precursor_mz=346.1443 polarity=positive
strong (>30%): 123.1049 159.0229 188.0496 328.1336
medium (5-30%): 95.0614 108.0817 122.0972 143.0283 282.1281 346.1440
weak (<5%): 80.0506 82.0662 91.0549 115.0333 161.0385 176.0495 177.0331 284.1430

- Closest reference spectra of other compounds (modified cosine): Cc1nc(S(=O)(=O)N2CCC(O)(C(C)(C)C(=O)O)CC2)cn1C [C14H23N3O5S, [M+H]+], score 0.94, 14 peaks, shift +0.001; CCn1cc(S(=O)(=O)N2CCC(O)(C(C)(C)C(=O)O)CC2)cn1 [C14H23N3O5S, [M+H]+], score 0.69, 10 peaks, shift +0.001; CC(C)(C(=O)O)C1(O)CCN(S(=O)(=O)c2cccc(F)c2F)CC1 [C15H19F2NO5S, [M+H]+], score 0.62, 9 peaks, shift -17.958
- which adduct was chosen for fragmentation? [M+H]+
- Best-fit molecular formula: C14H23N3O5S
- Determine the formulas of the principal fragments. 328.1336 C14H22N3O4S+, 282.1281 C13H20N3O2S+, 123.1049 C8H13N+, 122.0972 C8H12N+, 95.0614 C5H7N2+
- Mass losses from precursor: H2O (water) to 328.1336
- Functional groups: carboxylic acid, alcohol, sulfonamide, piperidine, imidazole
- Give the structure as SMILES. CCn1cnc(S(=O)(=O)N2CCC(O)(C(C)(C)C(=O)O)CC2)c1
- Instrument: Bruker timsTOF Pro 2
- Which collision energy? stepped 20/40/60 eV
